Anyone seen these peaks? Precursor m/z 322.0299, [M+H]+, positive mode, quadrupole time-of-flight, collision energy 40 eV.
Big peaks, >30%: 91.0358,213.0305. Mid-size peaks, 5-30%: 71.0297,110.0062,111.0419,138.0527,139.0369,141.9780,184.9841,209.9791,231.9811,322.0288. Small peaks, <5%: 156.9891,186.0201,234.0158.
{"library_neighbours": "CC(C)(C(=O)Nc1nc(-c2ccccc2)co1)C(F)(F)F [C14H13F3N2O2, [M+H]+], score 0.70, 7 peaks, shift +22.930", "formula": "C11H10F3N3OS2", "smiles": "CC(C)(C(=O)Nc1nc(-c2ccsc2)ns1)C(F)(F)F", "name": "3,3,3-trifluoro-2,2-dimethyl-N-[3-(thiophen-3-yl)-1,2,4-thiadiazol-5-yl]propanamide"}
